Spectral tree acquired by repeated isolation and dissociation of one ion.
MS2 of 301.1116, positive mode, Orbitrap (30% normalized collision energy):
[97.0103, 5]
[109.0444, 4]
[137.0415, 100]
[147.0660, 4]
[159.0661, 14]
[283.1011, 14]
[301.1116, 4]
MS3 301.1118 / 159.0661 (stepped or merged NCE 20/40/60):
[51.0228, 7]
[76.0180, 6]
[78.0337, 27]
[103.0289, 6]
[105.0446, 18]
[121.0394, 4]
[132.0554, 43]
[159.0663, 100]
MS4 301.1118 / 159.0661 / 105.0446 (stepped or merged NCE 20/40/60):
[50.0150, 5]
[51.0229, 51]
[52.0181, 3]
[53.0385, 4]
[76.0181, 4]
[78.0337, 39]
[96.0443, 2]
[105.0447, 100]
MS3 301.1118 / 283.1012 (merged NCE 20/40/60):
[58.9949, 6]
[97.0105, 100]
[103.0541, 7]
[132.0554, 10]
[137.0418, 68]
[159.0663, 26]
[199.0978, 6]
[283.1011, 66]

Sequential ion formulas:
C15H17N4OS+, minus C7H10OS gives C8H7N4+, minus C2H2N2 gives C6H5N2+
C15H17N4OS+, minus H2O gives C15H15N4S+
- Precursor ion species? [M+H]+
- State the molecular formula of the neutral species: C15H16N4OS
- SMILES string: CC(O)(CNc1ncnc2cnccc12)Cc1ccsc1
